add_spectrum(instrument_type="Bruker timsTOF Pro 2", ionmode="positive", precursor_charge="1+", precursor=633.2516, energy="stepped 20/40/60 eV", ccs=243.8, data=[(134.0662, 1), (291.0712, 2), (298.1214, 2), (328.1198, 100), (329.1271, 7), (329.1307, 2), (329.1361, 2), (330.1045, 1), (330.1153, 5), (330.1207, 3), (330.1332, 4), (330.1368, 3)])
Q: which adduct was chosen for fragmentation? [2M+Na]+. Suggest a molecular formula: C14H19N5OS. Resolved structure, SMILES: Cc1csc(C(NC(=O)NCc2c[nH]nc2C)C2CC2)n1.
